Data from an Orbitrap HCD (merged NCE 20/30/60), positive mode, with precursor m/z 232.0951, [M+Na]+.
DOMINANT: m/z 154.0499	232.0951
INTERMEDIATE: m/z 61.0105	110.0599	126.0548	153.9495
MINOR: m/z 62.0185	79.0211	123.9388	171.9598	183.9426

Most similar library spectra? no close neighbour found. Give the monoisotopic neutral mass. 209.1052. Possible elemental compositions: C8H16FNO4 (-2.2 ppm), C11H15NO3 (+3.3 ppm), C9H17F2NS (+4.3 ppm). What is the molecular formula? C11H15NO3. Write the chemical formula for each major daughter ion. 110.0599 C6H8NO+. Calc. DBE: 5. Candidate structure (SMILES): CCOCCOc1ccccc1C(N)=O. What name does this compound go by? Etosalamide.
